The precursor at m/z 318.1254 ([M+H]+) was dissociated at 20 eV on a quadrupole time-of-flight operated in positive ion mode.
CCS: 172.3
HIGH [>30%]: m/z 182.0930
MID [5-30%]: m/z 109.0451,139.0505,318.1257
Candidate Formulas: C16H16FN3O3 (+1.7 ppm), C13H21Cl2N5 (+2.3 ppm), C15H21ClFNO3 (-4.0 ppm), C11H16F5N3O2 (+5.9 ppm), C8H21ClFN7OS (-6.2 ppm); 50 CHNOPSFCl formulas within 10 ppm
Formula: C16H16FN3O3
Precursor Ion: C16H17FN3O3+
Fragments: 139.0505 C6H7N2O2+, 109.0451 C7H6F+
Groups: amide; benzene ring; piperazine; aryl fluoride
Name: 2-(2-fluorophenyl)-1-[4-(1,2-oxazole-3-carbonyl)piperazin-1-yl]ethan-1-one
Smiles: O=C(Cc1ccccc1F)N1CCN(C(=O)c2ccon2)CC1
